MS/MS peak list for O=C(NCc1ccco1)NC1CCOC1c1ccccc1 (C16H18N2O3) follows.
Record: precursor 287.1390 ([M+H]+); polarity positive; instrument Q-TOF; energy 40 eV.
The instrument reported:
strong, above 30% of base peak: 129.0705 [C10H9+], 91.0546 [C7H7+], 81.0340 [C5H5O+], 134.0969 [C9H12N+], 146.0973 [C10H12N+], 117.0704 [C9H9+]. medium, 5-30%: 164.1073 [C10H14NO+], 128.0627 [C10H8+], 115.0546 [C9H7+], 127.0544 [C10H7+], 147.0815 [C10H11O+], 105.0338 [C7H5O+], 120.0808 [C8H10N+].
